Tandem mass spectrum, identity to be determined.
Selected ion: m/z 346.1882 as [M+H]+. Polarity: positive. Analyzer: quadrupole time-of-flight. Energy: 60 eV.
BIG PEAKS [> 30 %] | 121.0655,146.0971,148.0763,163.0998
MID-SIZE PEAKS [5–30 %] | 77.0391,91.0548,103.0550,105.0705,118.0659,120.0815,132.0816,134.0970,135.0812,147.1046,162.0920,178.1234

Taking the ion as [M+H]+, the neutral mass is 346.1882 - 1.0073 = 345.1809 Da.
Mass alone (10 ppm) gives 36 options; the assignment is C17H23N5O3, error +2.4 ppm, RDBE 9.
Product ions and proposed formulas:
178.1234 C11H16NO+, loss of C6H8N4O2
148.0763 C9H10NO+, loss of C8H14N4O2
147.1046 C10H13N+, loss of C7H11N4O3
146.0971 C10H12N+, loss of C7H12N4O3
121.0655 C8H9O+, loss of C9H15N5O2
Our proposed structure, COc1ccc(C(CN(C)C)NC(=O)Nc2cncnc2OC)cc1, matches the formula C17H23N5O3.
